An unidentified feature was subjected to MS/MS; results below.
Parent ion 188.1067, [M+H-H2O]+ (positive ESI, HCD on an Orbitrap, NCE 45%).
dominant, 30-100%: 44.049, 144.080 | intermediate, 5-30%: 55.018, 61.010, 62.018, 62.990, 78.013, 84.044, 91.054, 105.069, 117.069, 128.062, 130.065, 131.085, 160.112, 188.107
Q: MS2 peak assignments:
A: 160.112 C11H14N+; 144.080 C10H10N+; 117.069 C9H9+; 105.069 C8H9+; 91.054 C7H7+; 84.044 C4H6NO+; 55.018 C3H3O+; 44.049 C2H6N+
Q: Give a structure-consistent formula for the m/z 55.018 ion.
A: C3H3O+
Q: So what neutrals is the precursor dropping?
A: CO (carbon monoxide) to 160.112
Q: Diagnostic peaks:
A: 91.054 = benzyl/tropylium
Q: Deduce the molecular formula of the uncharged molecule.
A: C12H15NO2
Q: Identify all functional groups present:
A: carboxylic acid; secondary amine; benzene ring; piperidine
Q: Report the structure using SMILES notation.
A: c1(C2CNCC(C(=O)O)C2)ccccc1
